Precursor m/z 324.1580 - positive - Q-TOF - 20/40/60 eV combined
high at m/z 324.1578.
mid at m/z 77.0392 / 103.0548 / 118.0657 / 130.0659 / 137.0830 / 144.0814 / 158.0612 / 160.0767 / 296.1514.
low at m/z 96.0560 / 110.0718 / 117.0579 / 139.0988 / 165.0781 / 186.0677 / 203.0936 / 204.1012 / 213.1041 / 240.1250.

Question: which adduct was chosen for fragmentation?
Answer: [M+H]+
Question: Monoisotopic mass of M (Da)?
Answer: 323.1495
Question: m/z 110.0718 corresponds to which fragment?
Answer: C5H8N3+
Question: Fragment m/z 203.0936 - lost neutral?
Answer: C6H7N3
Question: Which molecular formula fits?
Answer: C16H17N7O
Question: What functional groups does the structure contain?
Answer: amide, benzene ring
Question: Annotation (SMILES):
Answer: Cc1c(C(=O)N2CCn3c(C)nnc3C2)nnn1-c1ccccc1
Question: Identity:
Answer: 5-methyl-4-{3-methyl-5H,6H,7H,8H-[1,2,4]triazolo[4,3-a]pyrazine-7-carbonyl}-1-phenyl-1H-1,2,3-triazole
